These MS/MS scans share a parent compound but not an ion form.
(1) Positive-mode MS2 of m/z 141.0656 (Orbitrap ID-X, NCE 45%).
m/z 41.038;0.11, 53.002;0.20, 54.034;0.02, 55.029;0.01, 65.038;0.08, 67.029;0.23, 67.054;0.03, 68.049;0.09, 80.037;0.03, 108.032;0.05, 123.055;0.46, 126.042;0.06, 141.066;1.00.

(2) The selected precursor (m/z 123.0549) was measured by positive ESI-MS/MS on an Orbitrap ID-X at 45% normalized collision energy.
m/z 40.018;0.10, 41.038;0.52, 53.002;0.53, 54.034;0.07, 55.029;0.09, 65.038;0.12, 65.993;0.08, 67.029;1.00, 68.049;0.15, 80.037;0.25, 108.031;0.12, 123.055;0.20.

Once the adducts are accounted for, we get 140.0583 from 141.0656 as [M+H]+; 140.0582 from 123.0549 as [M+H-H2O]+.
- Top-ranked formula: C6H8N2O2
- Fragment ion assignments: from the [M+H]+ precursor, 126.042 C5H6N2O2+; 123.055 C6H7N2O+; 108.032 C5H4N2O+; 67.029 C3H3N2+
- Assigned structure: CCc1cc(C(=O)O)n[nH]1
